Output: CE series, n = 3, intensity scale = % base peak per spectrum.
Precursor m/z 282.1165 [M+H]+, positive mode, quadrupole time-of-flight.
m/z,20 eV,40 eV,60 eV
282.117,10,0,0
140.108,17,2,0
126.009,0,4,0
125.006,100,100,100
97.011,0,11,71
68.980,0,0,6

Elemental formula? C14H19NO3S. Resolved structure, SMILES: Cc1cscc1C(=O)N1CCCCC1CCC(=O)O.
